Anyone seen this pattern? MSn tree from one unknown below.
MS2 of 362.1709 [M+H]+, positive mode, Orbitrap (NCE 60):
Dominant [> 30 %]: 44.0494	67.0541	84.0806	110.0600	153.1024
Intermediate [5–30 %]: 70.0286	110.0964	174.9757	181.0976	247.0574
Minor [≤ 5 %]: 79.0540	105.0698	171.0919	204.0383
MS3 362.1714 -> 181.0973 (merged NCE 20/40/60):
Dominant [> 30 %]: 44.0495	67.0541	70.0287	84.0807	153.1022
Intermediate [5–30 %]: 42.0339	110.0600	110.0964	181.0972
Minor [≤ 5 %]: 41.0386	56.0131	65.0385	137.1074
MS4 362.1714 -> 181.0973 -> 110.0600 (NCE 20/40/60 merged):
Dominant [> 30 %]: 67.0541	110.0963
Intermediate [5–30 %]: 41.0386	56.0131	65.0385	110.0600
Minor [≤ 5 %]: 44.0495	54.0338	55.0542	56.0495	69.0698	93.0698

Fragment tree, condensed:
C18H24N3O5+ -(C9H11NO3)-> C9H13N2O2+ -(C3H5NO)-> C6H8NO+
FORMULA: C18H23N3O5
SMILES: COc1ccc(NC(=O)C(C)N2C(=O)NC3(CCCC3)C2=O)cc1OC
